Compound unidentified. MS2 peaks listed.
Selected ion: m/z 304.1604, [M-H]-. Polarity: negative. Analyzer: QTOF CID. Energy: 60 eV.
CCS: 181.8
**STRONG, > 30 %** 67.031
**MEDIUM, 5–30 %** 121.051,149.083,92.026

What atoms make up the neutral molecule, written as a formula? C15H23N5S
Any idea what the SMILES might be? C1(Cc2nnc(NCc3ccnn3CC)s2)CCCCC1
